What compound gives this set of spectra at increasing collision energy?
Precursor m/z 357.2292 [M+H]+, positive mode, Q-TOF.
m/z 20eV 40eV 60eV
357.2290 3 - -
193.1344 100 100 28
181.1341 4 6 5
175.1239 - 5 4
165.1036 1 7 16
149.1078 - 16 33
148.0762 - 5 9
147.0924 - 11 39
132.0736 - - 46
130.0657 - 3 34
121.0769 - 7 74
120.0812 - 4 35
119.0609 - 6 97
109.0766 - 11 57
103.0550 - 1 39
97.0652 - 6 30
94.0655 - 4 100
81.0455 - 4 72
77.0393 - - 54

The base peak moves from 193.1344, C11H17N2O+, at the lowest energy to 94.0655, C6H8N+, at the highest.
1. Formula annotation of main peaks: 193.1344 C11H17N2O+, 165.1036 C9H13N2O+, 149.1078 C9H13N2+, 147.0924 C9H11N2+, 130.0657 C9H8N+, 121.0769 C7H9N2+, 120.0812 C8H10N+, 119.0609 C7H7N2+
2. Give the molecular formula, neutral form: C20H28N4O2
3. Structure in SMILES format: CCn1nccc1C1OCCCC1CNCCc1cccc(C(N)=O)c1
